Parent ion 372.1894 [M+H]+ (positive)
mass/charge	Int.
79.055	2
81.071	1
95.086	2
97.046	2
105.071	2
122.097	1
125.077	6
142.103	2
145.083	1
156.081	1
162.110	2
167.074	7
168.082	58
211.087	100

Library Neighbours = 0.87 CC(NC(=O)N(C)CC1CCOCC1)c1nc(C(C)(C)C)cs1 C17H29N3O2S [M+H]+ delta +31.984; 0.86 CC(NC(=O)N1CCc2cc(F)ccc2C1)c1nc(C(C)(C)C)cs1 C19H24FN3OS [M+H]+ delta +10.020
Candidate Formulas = C18H24F3N3O2 (+0.2 ppm), C17H35Cl2NOS (+1.3 ppm), C21H23F2N3O (+3.2 ppm), C17H29ClF3NO2 (-4.8 ppm), C15H33NO5S2 (+5.7 ppm); 56 CHNOPSFCl formulas within 10 ppm
Formula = C21H23F2N3O
Smiles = O=C(NCc1cccc(-c2ccccn2)c1)NC1CCC2(CC1)CC2(F)F
Instrument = Bruker timsTOF Pro 2
Collision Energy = 40 eV
Ccs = 191.2
